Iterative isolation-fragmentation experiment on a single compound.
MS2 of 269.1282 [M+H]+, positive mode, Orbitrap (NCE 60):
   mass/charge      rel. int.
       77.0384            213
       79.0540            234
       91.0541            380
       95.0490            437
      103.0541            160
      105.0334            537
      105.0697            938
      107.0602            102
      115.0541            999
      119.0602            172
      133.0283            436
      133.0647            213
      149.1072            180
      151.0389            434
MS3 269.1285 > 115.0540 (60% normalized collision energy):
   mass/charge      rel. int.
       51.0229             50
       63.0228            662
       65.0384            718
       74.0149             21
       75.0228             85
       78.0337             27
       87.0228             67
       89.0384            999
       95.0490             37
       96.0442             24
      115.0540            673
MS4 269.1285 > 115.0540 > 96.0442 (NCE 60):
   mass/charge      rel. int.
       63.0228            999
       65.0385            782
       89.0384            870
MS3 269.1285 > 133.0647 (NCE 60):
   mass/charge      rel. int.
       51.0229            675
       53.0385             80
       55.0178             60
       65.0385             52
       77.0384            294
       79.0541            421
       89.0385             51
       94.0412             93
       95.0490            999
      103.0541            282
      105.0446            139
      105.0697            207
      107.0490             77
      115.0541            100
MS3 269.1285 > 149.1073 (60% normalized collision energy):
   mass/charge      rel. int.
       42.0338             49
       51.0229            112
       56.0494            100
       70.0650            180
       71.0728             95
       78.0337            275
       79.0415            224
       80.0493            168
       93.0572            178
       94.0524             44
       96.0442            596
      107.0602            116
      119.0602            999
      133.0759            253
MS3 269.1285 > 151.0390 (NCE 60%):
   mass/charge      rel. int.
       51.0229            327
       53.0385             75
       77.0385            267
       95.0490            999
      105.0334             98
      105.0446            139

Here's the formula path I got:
C16H17N2O2+ -(C7H10N2O2)-> C9H7+
C16H17N2O2+ -(C7H8N2O)-> C9H9O+
{"formula": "C16H16N2O2", "smiles": "CN(C(=O)c1ccccc1OC1CC1)c1ccccn1"}
